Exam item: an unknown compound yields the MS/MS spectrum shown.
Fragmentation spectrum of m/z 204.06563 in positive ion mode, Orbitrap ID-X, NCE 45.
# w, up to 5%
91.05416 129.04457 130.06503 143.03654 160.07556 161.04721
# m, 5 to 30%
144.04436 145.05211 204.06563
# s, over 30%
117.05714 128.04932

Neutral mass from [M+H]+: 204.06563 - 1.0073 = 203.0584 Da.
Candidate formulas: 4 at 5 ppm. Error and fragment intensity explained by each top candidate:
C11H9NO3 +0.5 ppm, 99%
C9H11F2NS +1.6 ppm, 23%
C6H12F3NOS -4.0 ppm, 0%
C6H10ClN5O +4.8 ppm, 2%
Unlike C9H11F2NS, C11H9NO3 can explain m/z 145.05211, namely as C9H7NO+.
C11H9NO3 (+0.5 ppm, RDBE 8) gives the best fit to the product ions.
Sub-formulas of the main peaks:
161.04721 C9H7NO2+, loss of C2H3O
160.07556 C10H10NO+, loss of carbon dioxide (CO2)
145.05211 C9H7NO+, loss of C2H3O2
144.04436 C9H6NO+, loss of C2H4O2
128.04932 C9H6N+, loss of C2H4O3
117.05714 C8H7N+, loss of C3H3O3
Conclusion: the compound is COc1cnc2ccccc2c1C(=O)O, formula C11H9NO3.
